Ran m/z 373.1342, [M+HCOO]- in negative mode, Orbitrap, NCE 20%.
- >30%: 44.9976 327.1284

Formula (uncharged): C17H20N4OS
In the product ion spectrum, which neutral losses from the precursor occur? CH2O2 (formic acid from the adduct) to 327.1284
What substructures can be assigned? amide, pyrrolidine, thiophene, pyrimidine
Identify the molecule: N-(1-{5H,6H,7H-CYCLOPENTA[D]PYRIMIDIN-4-YL}PYRROLIDIN-3-YL)-5-METHYLTHIOPHENE-2-CARBOXAMIDE
Any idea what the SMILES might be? Cc1ccc(C(=O)NC2CCN(c3ncnc4c3CCC4)C2)s1
